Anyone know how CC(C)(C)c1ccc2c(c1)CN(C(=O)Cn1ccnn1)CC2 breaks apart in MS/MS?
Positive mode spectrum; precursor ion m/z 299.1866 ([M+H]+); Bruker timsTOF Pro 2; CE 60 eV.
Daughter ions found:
- (172.113 1.00) <C12H14N+>
- (158.097 0.44) <C11H12N+>
- (130.066 0.40) <C9H8N+>
- (132.081 0.24) <C9H10N+>
- (186.128 0.23) <C13H16N+>
- (131.073 0.21) <C9H9N+>
- (171.105 0.18) <C12H13N+>
- (170.097 0.17) <C12H12N+>
- (144.081 0.17) <C10H10N+>
- (117.058 0.16)
- (188.144 0.15) <C13H18N+>
